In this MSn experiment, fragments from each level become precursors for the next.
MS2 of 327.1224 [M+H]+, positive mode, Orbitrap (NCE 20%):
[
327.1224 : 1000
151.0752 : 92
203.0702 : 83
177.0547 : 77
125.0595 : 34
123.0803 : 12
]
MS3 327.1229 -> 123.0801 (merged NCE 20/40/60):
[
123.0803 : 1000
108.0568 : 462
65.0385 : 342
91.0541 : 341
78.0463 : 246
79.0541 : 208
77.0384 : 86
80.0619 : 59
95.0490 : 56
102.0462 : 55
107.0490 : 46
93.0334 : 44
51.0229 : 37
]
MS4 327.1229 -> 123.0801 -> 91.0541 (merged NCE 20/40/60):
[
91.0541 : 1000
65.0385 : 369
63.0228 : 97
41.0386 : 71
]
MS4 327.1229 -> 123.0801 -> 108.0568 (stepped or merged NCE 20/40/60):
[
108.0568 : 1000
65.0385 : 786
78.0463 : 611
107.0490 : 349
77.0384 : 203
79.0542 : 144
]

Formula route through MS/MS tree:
C19H19O5+ -(C11H8O4)-> C8H11O+ -(CH4O)-> C7H7+
C19H19O5+ -(C11H8O4)-> C8H11O+ -(CH3)-> C7H8O+
formula	C19H18O5
smiles	COc1cccc(OCCOc2ccc3c(C)cc(=O)oc3c2)c1
